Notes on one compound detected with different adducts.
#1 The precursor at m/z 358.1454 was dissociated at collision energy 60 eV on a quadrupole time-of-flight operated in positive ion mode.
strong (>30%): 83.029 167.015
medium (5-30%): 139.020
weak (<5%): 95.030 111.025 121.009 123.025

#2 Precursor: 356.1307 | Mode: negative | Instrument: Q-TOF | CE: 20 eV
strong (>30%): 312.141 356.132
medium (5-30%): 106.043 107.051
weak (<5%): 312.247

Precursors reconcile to 357.1381 from 358.1454 as [M+H]+, 357.1380 from 356.1307 as [M-H]-.
1. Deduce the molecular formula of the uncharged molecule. C20H20FNO4
2. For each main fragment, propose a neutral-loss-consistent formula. from the [M-H]- precursor, 312.141 C19H19FNO2-; 107.051 C7H7O-; 106.043 C7H6O-
3. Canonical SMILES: Cc1ccc(OC2CCN(C(=O)c3ccc(C(=O)O)cc3F)CC2)cc1
